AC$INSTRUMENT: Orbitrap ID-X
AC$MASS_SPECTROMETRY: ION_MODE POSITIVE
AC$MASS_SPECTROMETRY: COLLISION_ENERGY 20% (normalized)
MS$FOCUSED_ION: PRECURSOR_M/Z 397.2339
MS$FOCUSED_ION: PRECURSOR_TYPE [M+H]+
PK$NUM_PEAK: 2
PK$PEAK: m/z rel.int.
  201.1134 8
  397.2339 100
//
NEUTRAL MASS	396.2274
CANDIDATE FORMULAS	C21H28N6O2 (-1.9 ppm), C19H37ClO6 (-3.1 ppm), C29H29F (+3.3 ppm), C22H37O2PS (+3.6 ppm); 32 CHNOPSFCl formulas within 5 ppm
FORMULA	C21H28N6O2
FRAGMENTS	201.1134 C11H13N4+
SMILES	CC(=O)N1CCN(CC#CCOC2CCN(c3nccn4nccc34)CC2)CC1
